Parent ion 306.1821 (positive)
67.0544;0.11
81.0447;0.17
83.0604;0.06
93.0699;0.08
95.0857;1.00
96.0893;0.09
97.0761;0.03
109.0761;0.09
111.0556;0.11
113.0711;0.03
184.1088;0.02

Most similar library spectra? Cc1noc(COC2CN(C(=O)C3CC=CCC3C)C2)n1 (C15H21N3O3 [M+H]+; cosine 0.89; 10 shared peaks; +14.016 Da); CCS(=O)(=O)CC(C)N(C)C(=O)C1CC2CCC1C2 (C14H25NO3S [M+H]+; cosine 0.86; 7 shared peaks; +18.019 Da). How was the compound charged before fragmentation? [M+H]+. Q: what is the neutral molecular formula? C16H23N3O3. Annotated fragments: 111.0556 C5H7N2O+, 109.0761 C6H9N2+, 95.0857 C7H11+, 81.0447 C4H5N2+, 67.0544 C5H7+. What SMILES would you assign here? CCc1noc(COC2CN(C(=O)C3CC=CCC3C)C2)n1. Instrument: Bruker timsTOF Pro 2. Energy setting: 40 eV. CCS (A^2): 170.7.
